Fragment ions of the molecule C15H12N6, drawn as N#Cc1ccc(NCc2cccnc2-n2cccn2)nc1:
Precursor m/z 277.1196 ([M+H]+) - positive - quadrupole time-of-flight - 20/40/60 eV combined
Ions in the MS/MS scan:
# large, over 30%
158.0721 131.0612
# medium, 5 to 30%
104.0503 118.0534 157.0640
# small, up to 5%
77.0396 78.0352 156.0564
